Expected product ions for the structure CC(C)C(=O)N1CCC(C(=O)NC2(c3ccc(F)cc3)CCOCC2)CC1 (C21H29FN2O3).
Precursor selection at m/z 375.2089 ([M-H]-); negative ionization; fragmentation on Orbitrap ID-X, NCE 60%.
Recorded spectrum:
tall [30-100%] at m/z 86.061.
medium [5-30%] at m/z 41.998 154.123.
short [0-5%] at m/z 95.030 220.076.
